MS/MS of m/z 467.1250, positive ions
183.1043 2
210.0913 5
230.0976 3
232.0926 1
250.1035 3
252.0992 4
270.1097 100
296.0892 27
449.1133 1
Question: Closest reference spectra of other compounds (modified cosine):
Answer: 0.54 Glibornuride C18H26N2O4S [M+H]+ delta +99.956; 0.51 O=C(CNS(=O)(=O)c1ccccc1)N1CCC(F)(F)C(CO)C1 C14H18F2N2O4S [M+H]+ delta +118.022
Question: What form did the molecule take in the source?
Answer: [M+H]+
Question: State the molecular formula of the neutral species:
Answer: C22H21F3N2O4S
Question: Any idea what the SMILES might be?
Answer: Cc1c(C(=O)Nc2ccc(S(C)(=O)=O)cc2)cn(CCO)c1-c1ccccc1C(F)(F)F
Question: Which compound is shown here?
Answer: Esaxerenone
Question: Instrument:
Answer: Orbitrap ID-X
Question: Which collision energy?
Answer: NCE 30%
